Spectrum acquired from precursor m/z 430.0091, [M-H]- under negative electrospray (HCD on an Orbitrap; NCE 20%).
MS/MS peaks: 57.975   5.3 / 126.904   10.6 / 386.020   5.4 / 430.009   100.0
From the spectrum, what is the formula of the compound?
C15H18IN3O2S
Note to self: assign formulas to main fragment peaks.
386.020 C14H17IN3S-; 126.904 I-; 57.975 CNS-
Class-specific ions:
126.904 = iodide
What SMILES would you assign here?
CCC1C(=O)NCCN1C(=S)NC(=O)c1ccc(C)c(I)c1
What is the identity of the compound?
N-(2-ethyl-3-oxopiperazine-1-carbonothioyl)-3-iodo-4-methylbenzamide
